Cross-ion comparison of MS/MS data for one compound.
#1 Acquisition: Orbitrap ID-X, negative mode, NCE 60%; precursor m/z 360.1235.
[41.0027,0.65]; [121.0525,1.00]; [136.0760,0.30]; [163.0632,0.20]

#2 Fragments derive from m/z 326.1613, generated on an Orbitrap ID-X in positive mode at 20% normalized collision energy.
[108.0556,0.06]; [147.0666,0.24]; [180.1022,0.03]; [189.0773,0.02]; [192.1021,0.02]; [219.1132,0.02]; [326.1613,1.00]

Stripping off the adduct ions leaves 325.1541 from 360.1235 as [M+Cl]-, 325.1540 from 326.1613 as [M+H]+.
Question: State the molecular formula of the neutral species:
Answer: C17H19N5O2
Question: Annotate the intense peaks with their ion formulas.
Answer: from the [M+H]+ precursor, 180.1022 C10H14NO2+; 147.0666 C7H7N4+
Question: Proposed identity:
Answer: 3-({IMIDAZO[1,2-A]PYRAZIN-3-YL}AMINO)-N-(4-METHOXY-2-METHYLPHENYL)PROPANAMIDE
Question: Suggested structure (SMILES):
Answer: COc1ccc(NC(=O)CCNc2cnc3cnccn23)c(C)c1
